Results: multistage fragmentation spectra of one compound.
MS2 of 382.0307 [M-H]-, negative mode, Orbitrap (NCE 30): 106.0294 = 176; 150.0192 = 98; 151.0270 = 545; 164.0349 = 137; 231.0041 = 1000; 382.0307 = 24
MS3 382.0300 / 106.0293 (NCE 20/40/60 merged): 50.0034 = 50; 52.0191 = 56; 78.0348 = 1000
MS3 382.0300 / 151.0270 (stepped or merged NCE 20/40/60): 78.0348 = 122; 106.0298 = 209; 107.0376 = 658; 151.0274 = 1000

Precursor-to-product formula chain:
C15H7F7NO3-, minus C9H3F7O2 gives C6H4NO-
C15H7F7NO3-, minus C8H2F7 gives C7H5NO3-
- Empirical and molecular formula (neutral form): C15H8F7NO3
- Can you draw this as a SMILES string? c1cc(NCc2c(F)c(F)c(C(F)(F)F)c(F)c2F)cc(C(=O)O)c1O
- Compound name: Nelonemdaz
